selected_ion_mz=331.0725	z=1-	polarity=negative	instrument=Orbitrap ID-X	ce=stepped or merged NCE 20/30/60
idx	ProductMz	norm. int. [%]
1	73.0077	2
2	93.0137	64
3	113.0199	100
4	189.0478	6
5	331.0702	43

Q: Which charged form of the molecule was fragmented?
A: [M-H]-
Q: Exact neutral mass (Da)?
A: 332.0795
Q: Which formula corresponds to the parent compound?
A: C17H14F2N2OS
Q: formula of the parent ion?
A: C17H13F2N2OS-
Q: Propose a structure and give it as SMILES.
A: CC1CCc2sc(NC(=O)c3c(F)cccc3F)c(C#N)c2C1
